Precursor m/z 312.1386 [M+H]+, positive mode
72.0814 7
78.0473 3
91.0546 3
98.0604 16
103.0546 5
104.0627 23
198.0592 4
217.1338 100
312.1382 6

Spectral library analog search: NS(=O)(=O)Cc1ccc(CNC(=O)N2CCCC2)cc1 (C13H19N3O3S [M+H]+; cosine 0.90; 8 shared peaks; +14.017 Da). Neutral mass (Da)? 311.1304. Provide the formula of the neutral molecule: C14H21N3O3S. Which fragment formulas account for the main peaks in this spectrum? 217.1338 C13H17N2O+, 104.0627 C8H8+, 103.0546 C8H7+, 98.0604 C5H8NO+, 72.0814 C4H10N+. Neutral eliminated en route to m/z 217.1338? CH5NO2S. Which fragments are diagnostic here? 91.0546 = benzyl/tropylium. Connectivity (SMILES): CNS(=O)(=O)Cc1ccc(CNC(=O)N2CCCC2)cc1. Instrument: Bruker timsTOF Pro 2. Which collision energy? stepped 20/40/60 eV. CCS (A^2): 173.2.
